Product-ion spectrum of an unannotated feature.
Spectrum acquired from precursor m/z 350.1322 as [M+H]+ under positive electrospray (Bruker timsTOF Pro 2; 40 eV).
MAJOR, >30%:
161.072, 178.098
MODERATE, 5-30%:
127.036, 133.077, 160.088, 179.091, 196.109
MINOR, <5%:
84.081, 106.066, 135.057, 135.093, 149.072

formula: C17H17F2N3O3
groups: carboxylic acid, amide, benzene ring, piperidine, pyrazole, aryl fluoride
smiles: O=C(O)c1cn[nH]c1C1CCCCN1C(=O)Cc1cccc(F)c1F
